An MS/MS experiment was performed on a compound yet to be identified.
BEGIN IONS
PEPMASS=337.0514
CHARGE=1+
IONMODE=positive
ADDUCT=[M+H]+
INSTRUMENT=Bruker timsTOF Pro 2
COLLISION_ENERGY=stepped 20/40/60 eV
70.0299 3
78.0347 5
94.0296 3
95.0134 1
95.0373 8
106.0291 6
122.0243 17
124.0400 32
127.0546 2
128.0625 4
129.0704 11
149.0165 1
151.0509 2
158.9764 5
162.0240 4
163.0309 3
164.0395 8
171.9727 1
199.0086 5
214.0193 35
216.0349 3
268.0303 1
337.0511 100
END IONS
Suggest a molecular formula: C16H14Cl2N2O2. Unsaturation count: 10. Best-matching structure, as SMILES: O=C(c1ccc(O)nc1)N1CCCC1c1ccc(Cl)c(Cl)c1. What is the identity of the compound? 5-[2-(3,4-dichlorophenyl)pyrrolidine-1-carbonyl]pyridin-2-ol.
